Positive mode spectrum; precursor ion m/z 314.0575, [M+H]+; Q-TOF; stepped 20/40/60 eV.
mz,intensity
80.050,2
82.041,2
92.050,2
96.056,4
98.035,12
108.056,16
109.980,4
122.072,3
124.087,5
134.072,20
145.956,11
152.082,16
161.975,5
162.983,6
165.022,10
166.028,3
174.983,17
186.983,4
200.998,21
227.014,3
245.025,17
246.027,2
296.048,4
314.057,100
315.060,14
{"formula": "C12H13Cl2N5O", "smiles": "Clc1cnc(NCC2CCC(c3ncn[nH]3)O2)c(Cl)c1"}
